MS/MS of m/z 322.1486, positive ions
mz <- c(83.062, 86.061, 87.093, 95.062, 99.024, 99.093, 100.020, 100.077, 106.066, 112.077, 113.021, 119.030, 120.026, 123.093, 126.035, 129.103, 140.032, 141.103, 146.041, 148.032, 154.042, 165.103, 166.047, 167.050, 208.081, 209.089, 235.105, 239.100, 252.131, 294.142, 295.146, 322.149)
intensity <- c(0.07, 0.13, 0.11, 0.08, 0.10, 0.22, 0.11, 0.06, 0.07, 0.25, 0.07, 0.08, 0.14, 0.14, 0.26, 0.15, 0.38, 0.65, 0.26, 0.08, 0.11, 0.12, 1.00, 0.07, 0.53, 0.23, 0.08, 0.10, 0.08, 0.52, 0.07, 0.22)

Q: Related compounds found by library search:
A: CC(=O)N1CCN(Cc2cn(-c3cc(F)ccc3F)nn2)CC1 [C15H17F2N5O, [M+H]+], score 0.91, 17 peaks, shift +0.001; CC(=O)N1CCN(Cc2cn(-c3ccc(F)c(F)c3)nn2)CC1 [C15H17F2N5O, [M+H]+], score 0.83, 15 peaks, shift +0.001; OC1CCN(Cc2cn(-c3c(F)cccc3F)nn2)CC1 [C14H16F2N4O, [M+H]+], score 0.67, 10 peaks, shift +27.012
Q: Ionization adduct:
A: [M+H]+
Q: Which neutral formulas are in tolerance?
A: C15H17F2N5O (+3.8 ppm), C12H21F2N5OS (-6.7 ppm), C12H23F4NO2S (+8.6 ppm); 29 CHNOPSFCl formulas within 10 ppm
Q: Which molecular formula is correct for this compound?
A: C15H17F2N5O
Q: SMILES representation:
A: CC(=O)N1CCN(Cc2cn(-c3c(F)cccc3F)nn2)CC1
Q: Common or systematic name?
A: 1-(4-{[1-(2,6-difluorophenyl)-1H-1,2,3-triazol-4-yl]methyl}piperazin-1-yl)ethan-1-one
Q: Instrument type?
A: Bruker timsTOF Pro 2
Q: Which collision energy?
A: stepped 20/40/60 eV
Q: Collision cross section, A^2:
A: 178.2
